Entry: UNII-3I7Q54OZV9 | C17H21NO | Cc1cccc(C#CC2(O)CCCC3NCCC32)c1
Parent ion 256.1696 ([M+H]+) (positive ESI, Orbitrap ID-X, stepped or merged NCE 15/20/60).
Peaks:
small [<5%]: [129.0697, 256.1696, 132.0807, 153.0698, 222.1278, 170.0964, 178.0777, 91.0541]
medium [5-30%]: [208.1121, 105.0697, 155.0854]
large [>30%]: [238.1589]
